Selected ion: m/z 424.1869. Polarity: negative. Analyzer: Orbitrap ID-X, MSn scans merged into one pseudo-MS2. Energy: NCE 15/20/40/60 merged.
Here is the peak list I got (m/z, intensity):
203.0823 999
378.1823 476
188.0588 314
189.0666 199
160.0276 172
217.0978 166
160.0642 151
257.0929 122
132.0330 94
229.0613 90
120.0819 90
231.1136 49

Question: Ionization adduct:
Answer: [M+HCOO]-
Question: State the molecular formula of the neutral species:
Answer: C22H25N3O3
Question: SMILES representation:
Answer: C(C)(C)c1nc2cc3c(cc2n1CC(=O)Nc1ccc(CC)cc1)OCCO3
